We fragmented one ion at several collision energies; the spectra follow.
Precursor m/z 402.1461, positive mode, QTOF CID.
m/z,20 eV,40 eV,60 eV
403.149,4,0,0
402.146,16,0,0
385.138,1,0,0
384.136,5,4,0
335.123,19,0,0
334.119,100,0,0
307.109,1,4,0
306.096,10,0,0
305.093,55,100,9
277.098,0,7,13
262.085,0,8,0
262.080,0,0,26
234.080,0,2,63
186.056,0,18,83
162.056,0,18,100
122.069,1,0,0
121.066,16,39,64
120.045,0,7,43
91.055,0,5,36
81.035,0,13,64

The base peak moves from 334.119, C19H16N3O3+, at the lowest energy to 162.056, C9H8NO2+, at the highest.
- Fragmented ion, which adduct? [M+H]+
- Annotate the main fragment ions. 334.119 C19H16N3O3+, 305.093 C18H13N2O3+, 277.098 C17H13N2O2+, 162.056 C9H8NO2+, 121.066 C8H9O+, 120.045 C7H6NO+, 91.055 C7H7+, 81.035 C5H5O+
- Elemental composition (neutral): C23H19N3O4
- Proposed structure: COc1cccc(C2c3c(-c4ccccc4O)n[nH]c3C(=O)N2Cc2ccco2)c1
